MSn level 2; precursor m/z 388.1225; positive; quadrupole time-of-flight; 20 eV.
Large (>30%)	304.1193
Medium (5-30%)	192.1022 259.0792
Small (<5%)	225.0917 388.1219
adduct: [M+H]+
formula: C20H21NO5S
fragments: 304.1193 C16H18NO5+, 259.0792 C15H15O2S+, 192.1022 C11H14NO2+
smiles: COc1cc2c(cc1OC)C(c1cccs1)N(C(=O)C1CC1C(=O)O)CC2
